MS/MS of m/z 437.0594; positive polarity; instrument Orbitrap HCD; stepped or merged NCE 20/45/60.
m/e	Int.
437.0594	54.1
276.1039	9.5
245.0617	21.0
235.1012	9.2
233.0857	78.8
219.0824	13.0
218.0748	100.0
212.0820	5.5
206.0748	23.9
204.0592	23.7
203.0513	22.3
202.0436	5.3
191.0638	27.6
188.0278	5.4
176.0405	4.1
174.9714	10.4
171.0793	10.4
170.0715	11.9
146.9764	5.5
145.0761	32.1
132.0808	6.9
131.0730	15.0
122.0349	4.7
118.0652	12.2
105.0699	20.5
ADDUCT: [M+H]+
NEUTRAL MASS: 436.0528
FORMULA: C19H18Cl2N4O2S
RDBE: 12
GROUPS: amide, thioether, benzene ring, aryl chloride
SMILES: CSc1nnc(CNC(=O)COc2ccc(Cl)cc2Cl)n1-c1cccc(C)c1
